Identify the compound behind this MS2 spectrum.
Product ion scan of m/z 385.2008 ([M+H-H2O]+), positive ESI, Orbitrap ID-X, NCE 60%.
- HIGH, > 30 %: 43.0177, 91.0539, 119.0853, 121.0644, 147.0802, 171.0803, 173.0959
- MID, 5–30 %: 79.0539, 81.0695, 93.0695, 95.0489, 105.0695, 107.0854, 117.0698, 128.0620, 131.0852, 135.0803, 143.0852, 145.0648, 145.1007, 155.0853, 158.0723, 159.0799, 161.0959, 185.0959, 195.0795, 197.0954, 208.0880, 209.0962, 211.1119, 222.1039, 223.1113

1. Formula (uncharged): C23H30O6
2. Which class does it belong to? Steroids and steroid derivatives / Pregnane steroids
3. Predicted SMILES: CC(=O)OCC(=O)C1(O)CCC2C3CCC4=CC(=O)C=CC4(C)C3C(O)CC21C
4. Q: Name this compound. prednisolone acetate
5. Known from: Rehmannia glutinosa
